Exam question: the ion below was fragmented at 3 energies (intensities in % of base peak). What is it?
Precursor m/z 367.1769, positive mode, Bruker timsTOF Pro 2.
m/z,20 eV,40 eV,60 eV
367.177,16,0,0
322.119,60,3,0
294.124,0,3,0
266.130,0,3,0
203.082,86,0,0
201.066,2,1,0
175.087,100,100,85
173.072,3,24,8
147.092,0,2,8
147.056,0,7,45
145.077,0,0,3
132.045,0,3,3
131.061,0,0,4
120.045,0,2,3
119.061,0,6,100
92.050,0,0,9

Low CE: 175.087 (C10H11N2O+) most intense. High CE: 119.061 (C7H7N2+) most intense.
Adduct: [M+H]+
Fragments: 322.119 C18H16N3O3+; 203.082 C11H11N2O2+; 175.087 C10H11N2O+; 173.072 C10H9N2O+; 147.056 C8H7N2O+; 119.061 C7H7N2+
Formula: C20H22N4O3
Smiles: O=C(Cn1c(=O)n(CC)c2ccccc21)Nc1cccc(C(=O)NCC)c1
Name: N-ethyl-3-[2-(3-ethyl-2-oxo-2,3-dihydro-1H-1,3-benzodiazol-1-yl)acetamido]benzamide
